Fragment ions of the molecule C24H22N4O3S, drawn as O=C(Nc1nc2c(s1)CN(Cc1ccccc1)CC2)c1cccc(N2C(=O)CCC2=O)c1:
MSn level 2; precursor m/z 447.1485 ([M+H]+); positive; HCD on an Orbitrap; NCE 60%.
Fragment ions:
202.049 : 100; 91.054 : 56; 132.044 : 6; 120.080 : 5; 192.065 : 3; 174.055 : 3
